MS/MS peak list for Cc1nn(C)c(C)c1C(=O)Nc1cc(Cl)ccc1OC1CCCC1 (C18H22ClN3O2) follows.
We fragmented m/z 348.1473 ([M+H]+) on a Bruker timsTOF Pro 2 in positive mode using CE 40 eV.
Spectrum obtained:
30-100%	111.0919	137.0712	262.0746	280.0851
5-30%	110.0842	142.0057	170.0008	227.0820	279.0773	348.1473
0-5%	109.0764	114.0111	166.0059	219.0352	228.1134	244.1082
